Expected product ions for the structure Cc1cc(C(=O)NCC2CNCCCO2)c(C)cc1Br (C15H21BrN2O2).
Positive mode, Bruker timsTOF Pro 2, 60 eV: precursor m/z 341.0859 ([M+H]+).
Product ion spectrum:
104.0628 ... 1.000; 182.9810 ... 0.821; 103.0547 ... 0.441; 210.9759 ... 0.304; 78.0473 ... 0.230; 77.0394 ... 0.139; 102.0469 ... 0.028
Collision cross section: 176.1
